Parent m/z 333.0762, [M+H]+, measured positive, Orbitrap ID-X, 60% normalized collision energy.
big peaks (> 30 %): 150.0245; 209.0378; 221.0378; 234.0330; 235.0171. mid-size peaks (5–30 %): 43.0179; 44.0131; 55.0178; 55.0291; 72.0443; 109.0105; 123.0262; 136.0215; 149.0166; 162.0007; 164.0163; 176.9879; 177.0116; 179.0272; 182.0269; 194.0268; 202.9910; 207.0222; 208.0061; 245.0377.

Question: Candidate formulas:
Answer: C13H12N6O3S (-0.7 ppm), C21H16S2 (-1.3 ppm), C8H12F4N6O2S (+3.2 ppm), C13H10ClFN8 (-3.5 ppm), C11H18ClFO8 (+4.5 ppm); 47 CHNOPSFCl formulas within 5 ppm
Question: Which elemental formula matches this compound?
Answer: C13H12N6O3S
Question: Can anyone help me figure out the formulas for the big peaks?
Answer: 235.0171 C10H7N2O3S+; 221.0378 C10H9N2O2S+; 209.0378 C9H9N2O2S+; 194.0268 C9H8NO2S+; 150.0245 C7H6N2S+
Question: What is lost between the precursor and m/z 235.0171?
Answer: C3H6N4
Question: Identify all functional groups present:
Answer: ester, amide, methoxy, benzene ring, thiazole
Question: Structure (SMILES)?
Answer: COC(=O)c1ccc2nc(NC(=O)CCn3cnnn3)sc2c1
